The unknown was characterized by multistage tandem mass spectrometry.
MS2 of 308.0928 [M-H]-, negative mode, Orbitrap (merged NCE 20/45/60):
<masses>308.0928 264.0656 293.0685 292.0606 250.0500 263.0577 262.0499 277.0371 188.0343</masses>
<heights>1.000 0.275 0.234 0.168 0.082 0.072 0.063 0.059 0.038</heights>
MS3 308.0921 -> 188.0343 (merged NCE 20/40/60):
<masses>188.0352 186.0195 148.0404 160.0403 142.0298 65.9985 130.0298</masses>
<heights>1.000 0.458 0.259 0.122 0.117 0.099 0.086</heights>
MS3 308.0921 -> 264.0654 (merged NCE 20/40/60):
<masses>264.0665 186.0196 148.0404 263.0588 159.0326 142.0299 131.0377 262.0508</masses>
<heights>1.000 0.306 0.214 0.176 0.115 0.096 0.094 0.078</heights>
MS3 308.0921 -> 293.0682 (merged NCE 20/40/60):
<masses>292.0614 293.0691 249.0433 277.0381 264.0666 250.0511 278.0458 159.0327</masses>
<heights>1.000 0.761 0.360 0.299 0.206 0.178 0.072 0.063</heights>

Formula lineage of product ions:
C18H14NO4- -(C8H8O)-> C10H6NO3-
C18H14NO4- -(C2H4O)-> C16H10NO3-
C18H14NO4- -(CH3)-> C17H11NO4-
So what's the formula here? C18H15NO4. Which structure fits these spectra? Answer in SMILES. c1(OC)cc(OC)c2c(=O)c(C(=O)c3ccccc3)c[nH]c2c1. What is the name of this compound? 3-benzoyl-5,7-dimethoxyquinolin-4-ol.
